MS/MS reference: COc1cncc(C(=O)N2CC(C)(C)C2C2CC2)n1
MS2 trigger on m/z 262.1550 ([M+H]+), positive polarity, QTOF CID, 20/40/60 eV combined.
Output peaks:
109.0402 100 C5H5N2O+
166.0616 87 C7H8N3O2+
137.0352 40 C6H5N2O2+
109.1016 10 C8H13+
262.1555 10 C14H20N3O2+
154.0617 9 C6H8N3O2+
79.0294 7 C4H3N2+
82.0289 4
